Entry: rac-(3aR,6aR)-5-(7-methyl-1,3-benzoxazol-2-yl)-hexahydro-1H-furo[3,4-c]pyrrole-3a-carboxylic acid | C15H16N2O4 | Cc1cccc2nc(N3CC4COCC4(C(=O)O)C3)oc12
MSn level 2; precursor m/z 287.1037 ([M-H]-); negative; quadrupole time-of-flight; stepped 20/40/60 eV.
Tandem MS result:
s (>30%): m/z 287.1044 [C15H15N2O4-] 243.1139 [C14H15N2O2-] 213.1030 [C13H13N2O-] 147.0561 [C8H7N2O-] 146.0485 [C8H6N2O-]
m (5-30%): m/z 173.0718 [C10H9N2O-]
w (<5%): m/z 145.0402 [C8H5N2O-] 132.0448 [C8H6NO-]
CCS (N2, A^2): 173.9
